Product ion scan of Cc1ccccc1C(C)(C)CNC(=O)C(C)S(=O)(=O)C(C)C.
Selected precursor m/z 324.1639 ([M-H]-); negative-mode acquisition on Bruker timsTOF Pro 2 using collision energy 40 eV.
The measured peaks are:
- big peaks: 93.002 [C2H5O2S-]
- mid-size peaks: 63.964 [O2S-],135.047,135.051
CCS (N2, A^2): 178.4
